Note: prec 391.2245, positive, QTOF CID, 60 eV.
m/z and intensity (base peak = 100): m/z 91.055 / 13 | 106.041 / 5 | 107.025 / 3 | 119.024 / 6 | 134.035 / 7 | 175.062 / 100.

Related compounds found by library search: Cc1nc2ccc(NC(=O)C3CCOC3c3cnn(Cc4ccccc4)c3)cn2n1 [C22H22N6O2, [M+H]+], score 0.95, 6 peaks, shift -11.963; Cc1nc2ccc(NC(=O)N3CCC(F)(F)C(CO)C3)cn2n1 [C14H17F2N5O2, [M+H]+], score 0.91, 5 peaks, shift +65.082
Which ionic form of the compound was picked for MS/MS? [M+H]+
Molecular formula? C22H26N6O
Are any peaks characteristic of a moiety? 91.055 = benzyl/tropylium
Structure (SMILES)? Cc1nc2ccc(NC(=O)N3CCC4(CCN(Cc5ccccc5)C4)C3)cn2n1
